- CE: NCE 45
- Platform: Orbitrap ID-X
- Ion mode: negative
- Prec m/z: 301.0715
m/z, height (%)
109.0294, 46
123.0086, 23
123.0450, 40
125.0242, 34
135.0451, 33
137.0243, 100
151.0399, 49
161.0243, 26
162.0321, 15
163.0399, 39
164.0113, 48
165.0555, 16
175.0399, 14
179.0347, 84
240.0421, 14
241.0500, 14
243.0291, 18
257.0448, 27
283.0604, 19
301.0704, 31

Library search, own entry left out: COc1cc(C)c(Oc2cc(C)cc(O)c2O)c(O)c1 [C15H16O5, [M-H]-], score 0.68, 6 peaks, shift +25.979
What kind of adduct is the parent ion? [M-H]-
State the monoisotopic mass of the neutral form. 302.0790
Formula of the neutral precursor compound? C16H14O6
Peak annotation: 179.0347 C9H7O4-; 164.0113 C8H4O4-; 163.0399 C9H7O3-; 151.0399 C8H7O3-; 137.0243 C7H5O3-; 125.0242 C6H5O3-; 123.0450 C7H7O2-; 109.0294 C6H5O2-
Groups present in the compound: phenol; alcohol; benzene ring
Identify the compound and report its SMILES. Oc1cc2c(cc1O)C1c3ccc(O)c(O)c3OCC1(O)C2
Name: Hematoxylin
Which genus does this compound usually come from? Haematoxylum
